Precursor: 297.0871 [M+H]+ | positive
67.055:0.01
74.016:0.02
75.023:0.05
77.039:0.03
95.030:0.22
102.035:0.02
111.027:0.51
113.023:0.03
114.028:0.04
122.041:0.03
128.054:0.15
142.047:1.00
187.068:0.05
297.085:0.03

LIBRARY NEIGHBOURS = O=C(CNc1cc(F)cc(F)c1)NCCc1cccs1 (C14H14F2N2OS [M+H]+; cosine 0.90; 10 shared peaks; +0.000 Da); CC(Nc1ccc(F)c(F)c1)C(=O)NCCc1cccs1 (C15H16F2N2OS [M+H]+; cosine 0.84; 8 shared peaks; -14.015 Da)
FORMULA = C14H14F2N2OS
SMILES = O=C(CNc1cc(F)ccc1F)NCCc1cccs1
INSTRUMENT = Bruker timsTOF Pro 2
COLLISION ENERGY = 20/40/60 eV combined
CCS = 165.2
